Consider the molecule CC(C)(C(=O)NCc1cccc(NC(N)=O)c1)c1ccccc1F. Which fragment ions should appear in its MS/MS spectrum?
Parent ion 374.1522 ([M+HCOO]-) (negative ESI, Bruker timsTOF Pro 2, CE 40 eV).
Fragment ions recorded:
130.0519(6)|131.0602(4) (C8H7N2-)|131.0629(8)|144.0832(5)|160.0771(100) (C10H10NO-)|265.1340(59) (C17H17N2O-)|291.1118(13) (C18H15N2O2-)|291.1180(4)
CCS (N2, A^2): 185.1
